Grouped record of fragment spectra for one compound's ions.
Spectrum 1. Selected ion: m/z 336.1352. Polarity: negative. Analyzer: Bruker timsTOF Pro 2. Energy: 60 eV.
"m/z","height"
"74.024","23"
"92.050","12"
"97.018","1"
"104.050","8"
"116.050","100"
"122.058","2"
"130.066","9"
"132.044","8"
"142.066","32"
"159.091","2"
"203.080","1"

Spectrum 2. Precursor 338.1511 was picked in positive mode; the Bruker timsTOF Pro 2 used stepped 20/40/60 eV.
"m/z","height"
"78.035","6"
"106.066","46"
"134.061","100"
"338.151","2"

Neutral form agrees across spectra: 337.1425 from 336.1352 as [M-H]-, 337.1438 from 338.1511 as [M+H]+.
FORMULA	C19H19N3O3
FRAGMENTS	from the [M-H]- precursor, 142.066 C10H8N-; 130.066 C9H8N-; 116.050 C8H6N-; 92.050 C6H6N-; 74.024 C2H4NO2-
SMILES	O=C(CCc1ccccn1)NC(Cc1c[nH]c2ccccc12)C(=O)O
